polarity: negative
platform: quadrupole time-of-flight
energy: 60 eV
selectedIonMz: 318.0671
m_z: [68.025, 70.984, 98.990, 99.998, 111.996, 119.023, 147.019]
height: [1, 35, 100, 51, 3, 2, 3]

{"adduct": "[M-H]-", "neutral_mass": "319.0739", "precursor_ion": "C13H12N5O3S-", "fragments": "99.998 C2H2N3S-", "formula": "C13H13N5O3S", "rdbe": "10", "groups": "methoxy, thioether, benzene ring", "smiles": "COc1ccc(-c2noc(CSc3nnc[nH]3)n2)cc1OC"}
